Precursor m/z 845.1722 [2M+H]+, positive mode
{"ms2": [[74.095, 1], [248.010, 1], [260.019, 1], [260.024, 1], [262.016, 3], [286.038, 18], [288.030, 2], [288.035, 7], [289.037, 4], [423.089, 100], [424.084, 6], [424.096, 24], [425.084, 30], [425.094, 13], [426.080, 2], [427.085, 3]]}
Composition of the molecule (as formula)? C18H19ClN4O4S. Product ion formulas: 423.089 C18H20ClN4O4S+. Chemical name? 4-chloro-3-(diethylsulfamoyl)-N-(2-oxo-2,3-dihydro-1H-1,3-benzodiazol-5-yl)benzamide. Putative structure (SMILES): c1cc2[nH]c(=O)[nH]c2cc1NC(=O)c1ccc(Cl)c(S(=O)(=O)N(CC)CC)c1. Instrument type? Bruker timsTOF Pro 2. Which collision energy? 20/40/60 eV combined. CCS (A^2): 264.4.
